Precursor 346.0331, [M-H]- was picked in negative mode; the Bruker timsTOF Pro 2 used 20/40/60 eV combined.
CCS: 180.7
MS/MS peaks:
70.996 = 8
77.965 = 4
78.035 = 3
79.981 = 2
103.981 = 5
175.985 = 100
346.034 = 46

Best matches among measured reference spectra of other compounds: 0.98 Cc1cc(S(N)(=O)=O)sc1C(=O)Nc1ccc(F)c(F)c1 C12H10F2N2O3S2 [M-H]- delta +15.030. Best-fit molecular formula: C15H13N3O3S2. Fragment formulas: 175.985 C5H6NO2S2-, 77.965 NO2S-. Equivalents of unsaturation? 11. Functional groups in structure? amide; sulfonamide; benzene ring; pyridine; thiophene. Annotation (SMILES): c12ccc(NC(=O)c3sc(S(N)(=O)=O)cc3C)cc1cccn2.
